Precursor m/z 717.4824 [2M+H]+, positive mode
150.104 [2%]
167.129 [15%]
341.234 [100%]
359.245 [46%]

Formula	C20H30N4O2
Fragments	359.245 C20H31N4O2+, 341.234 C20H29N4O+, 167.129 C8H15N4+
Rdbe	8
Smiles	C12(O)CC3CC(C1)CC(CC(=O)NCc1nnc4n1CCCCC4)(C3)C2
Instrument	Bruker timsTOF Pro 2
Collision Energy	60 eV
Ccs	262.1
